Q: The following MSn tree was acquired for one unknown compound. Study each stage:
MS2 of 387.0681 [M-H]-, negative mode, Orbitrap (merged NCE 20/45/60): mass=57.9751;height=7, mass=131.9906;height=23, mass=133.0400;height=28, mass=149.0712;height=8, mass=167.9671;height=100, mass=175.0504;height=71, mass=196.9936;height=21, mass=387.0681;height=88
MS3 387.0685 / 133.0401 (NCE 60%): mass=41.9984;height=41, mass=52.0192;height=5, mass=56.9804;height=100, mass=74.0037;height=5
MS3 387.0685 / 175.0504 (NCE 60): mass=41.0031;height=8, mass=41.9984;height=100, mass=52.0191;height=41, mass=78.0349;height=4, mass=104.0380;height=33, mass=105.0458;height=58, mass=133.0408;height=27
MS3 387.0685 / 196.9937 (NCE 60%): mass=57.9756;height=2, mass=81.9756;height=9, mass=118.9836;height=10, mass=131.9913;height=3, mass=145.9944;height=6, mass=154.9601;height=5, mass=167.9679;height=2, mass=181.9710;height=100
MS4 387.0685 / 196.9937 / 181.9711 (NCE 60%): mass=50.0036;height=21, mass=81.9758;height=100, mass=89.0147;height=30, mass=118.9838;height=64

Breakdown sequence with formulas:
C18H16ClN4O2S-, minus C11H11ClN2OS gives C7H5N2O-
C18H16ClN4O2S-, minus C9H9ClN2S gives C9H7N2O2-
C18H16ClN4O2S-, minus C10H10N2O2 gives C8H6ClN2S-, minus CH3 gives C7H3ClN2S-
Assigned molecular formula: C18H17ClN4O2S
Connectivity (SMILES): CC(=O)Nc1ccc(NC(=O)CN(C)c2nc3c(Cl)cccc3s2)cc1
